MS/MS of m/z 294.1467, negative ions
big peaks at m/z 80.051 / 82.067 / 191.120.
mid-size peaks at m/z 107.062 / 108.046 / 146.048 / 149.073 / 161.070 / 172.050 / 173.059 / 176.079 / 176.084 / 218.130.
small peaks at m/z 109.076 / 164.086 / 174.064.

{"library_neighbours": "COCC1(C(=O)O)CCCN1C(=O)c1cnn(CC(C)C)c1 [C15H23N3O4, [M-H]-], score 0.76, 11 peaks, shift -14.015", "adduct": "[M-H]-", "neutral_mass": "295.1532", "formula": "C14H21N3O4", "fragments": "191.120 C11H15N2O-, 176.084 C9H10N3O-, 149.073 C8H9N2O-, 82.067 C5H8N-, 80.051 C5H6N-", "groups": "carboxylic acid; amide; methoxy; pyrrolidine; pyrazole", "smiles": "CCCn1cc(C(=O)N2CCCC2(COC)C(=O)O)cn1", "instrument": "Bruker timsTOF Pro 2", "collision_energy": "40 eV", "ccs": "168.3"}
